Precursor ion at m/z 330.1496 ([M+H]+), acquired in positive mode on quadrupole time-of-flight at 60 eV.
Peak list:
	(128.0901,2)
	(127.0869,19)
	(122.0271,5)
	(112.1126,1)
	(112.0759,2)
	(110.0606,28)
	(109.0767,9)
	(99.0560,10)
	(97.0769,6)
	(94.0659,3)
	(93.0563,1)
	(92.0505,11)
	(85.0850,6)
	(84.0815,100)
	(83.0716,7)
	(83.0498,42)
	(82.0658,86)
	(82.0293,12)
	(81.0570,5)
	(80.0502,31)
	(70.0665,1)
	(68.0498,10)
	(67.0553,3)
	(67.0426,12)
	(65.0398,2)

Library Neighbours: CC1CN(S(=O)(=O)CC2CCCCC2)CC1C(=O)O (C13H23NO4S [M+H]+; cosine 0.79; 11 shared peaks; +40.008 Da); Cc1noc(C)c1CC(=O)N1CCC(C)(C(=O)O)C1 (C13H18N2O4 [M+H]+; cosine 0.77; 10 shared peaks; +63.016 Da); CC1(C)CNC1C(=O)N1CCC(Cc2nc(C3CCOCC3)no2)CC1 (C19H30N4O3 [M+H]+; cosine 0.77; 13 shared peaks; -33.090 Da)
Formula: C14H23N3O4S
Fragments: 127.0869 C6H11N2O+; 84.0815 C5H10N+; 83.0498 C5H7O+; 82.0658 C5H8N+; 80.0502 C5H6N+
Diagnostic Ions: 84.0815 = tetrahydropyridinium (piperidine type)
Groups: sulfonamide, piperidine
Name: 1-(ethanesulfonyl)-4-[3-(oxan-4-yl)-1,2,4-oxadiazol-5-yl]piperidine
Smiles: c1(C2CCN(S(=O)(=O)CC)CC2)nc(C2CCOCC2)no1
